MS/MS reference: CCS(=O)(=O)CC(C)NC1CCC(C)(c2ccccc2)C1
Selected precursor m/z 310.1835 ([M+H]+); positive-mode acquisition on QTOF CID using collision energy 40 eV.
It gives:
{"MZ": [159.117, 152.075, 135.048, 117.070, 115.055, 109.032, 105.070, 91.055, 81.071, 79.055, 79.022, 77.006], "relInt": [2, 10, 9, 30, 5, 4, 8, 100, 22, 5, 7, 5]}
Ion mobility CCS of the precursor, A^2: 177.2
